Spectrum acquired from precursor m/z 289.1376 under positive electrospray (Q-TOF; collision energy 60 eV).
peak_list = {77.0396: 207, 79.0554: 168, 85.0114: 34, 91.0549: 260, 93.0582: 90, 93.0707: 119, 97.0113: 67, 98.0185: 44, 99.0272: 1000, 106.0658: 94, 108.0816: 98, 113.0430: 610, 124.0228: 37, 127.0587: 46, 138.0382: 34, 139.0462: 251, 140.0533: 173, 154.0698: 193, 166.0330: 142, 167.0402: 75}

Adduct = [M+H]+
Neutral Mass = 288.1296
Formula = C16H20N2OS
Rdbe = 8
Smiles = c1cc(C)cc(NC(=O)Cc2nc(C(C)(C)C)cs2)c1
